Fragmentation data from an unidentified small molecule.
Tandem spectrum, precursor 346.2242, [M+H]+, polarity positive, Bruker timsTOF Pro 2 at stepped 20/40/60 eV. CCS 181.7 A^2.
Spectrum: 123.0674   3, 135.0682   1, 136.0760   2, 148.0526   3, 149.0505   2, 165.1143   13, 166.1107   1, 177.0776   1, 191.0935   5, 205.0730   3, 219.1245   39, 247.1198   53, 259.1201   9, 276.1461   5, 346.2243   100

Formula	C18H27N5O2
Smiles	O=C1CC(C(=O)Nc2cncnc2N2CCCC2)CN1C(CC)CC
Name	5-oxo-1-(pentan-3-yl)-N-[4-(pyrrolidin-1-yl)pyrimidin-5-yl]pyrrolidine-3-carboxamide
